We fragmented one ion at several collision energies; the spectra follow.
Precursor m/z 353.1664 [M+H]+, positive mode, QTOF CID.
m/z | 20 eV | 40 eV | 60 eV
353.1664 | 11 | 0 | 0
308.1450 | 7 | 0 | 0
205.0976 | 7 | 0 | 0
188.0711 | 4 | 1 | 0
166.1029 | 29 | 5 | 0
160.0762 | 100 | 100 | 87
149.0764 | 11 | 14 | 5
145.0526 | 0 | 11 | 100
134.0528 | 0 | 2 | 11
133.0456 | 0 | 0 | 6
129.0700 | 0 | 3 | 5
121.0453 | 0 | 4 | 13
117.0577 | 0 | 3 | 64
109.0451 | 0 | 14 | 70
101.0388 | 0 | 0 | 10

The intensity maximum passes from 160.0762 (C10H10NO+) at low energy to 145.0526 (C9H7NO+) at high energy.
Q: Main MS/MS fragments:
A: 166.1029 C10H13FN+; 160.0762 C10H10NO+; 149.0764 C10H10F+; 145.0526 C9H7NO+; 134.0528 C9H7F+; 121.0453 C8H6F+; 117.0577 C8H7N+; 109.0451 C7H6F+
Q: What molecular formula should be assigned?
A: C21H21FN2O2
Q: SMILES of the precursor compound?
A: c12cc(OC)ccc1[nH]cc2CC(=O)NCC1(c2cccc(F)c2)CC1
